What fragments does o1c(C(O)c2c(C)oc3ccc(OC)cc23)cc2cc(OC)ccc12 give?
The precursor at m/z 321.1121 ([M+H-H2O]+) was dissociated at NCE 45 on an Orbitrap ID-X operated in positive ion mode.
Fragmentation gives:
No.,m/z,intensité
1,235.0749,36
2,263.0697,43
3,264.0774,45
4,278.0934,100
5,289.0857,55
6,291.0648,51
7,306.0885,89
8,321.1119,66
